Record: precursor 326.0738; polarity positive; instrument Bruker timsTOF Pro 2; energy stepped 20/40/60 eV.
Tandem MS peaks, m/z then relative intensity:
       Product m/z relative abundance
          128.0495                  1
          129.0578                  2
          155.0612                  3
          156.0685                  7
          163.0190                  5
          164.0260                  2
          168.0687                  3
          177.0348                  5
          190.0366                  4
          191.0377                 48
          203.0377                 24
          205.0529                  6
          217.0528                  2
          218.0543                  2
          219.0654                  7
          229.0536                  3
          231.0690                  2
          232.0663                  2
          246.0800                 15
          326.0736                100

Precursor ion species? [M+H]+
Anyone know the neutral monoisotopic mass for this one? 325.0652
Identify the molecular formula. C14H16ClN3O2S
Peak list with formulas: 246.0800 C13H13ClN3+; 203.0377 C11H8ClN2+; 191.0377 C10H8ClN2+
Library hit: N-[1-(6-chloroquinolin-4-yl)pyrrolidin-3-yl]methanesulfonamide
Structure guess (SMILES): CS(=O)(=O)NC1CCN(c2ccnc3ccc(Cl)cc23)C1
